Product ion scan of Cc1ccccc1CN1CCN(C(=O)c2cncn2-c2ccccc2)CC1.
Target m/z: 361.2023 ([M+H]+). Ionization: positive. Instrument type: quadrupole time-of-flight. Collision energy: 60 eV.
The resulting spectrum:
- high [above 30% of base peak]: 105.070
- mid [5-30%]: 77.038	79.054	103.054	116.050	143.062	171.056
- low [below 5%]: 89.039	144.067	157.076
Ion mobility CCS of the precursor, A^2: 192.3
